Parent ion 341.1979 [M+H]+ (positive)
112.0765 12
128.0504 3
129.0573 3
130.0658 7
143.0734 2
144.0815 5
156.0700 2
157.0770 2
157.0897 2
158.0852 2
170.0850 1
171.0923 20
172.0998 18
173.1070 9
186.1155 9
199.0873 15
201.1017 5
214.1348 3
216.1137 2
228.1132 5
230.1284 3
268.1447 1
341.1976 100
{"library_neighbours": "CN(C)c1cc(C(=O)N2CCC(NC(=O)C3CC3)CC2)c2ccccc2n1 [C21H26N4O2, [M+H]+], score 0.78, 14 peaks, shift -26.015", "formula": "C19H24N4O2", "fragments": "199.0873 C12H11N2O+; 172.0998 C11H12N2+; 171.0923 C11H11N2+", "smiles": "CN(C)c1cc(C(=O)N2CC3OCCN(C)C3C2)c2ccccc2n1", "name": "N,N-dimethyl-4-{4-methyl-octahydropyrrolo[3,4-b][1,4]oxazine-6-carbonyl}quinolin-2-amine", "instrument": "Bruker timsTOF Pro 2", "collision_energy": "20/40/60 eV combined", "ccs": "185.5"}
